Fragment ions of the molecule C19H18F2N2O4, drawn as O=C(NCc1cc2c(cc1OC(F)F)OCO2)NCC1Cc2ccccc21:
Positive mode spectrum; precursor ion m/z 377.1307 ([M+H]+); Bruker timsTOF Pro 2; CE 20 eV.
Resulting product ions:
134.097 11
151.039 100 C8H7O3+
160.076 7 C10H10NO+
178.051 37
189.103 12
198.057 7 C9H9FNO3+
201.036 98 C9H7F2O3+
377.131 40 C19H19F2N2O4+
CCS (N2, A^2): 180.9
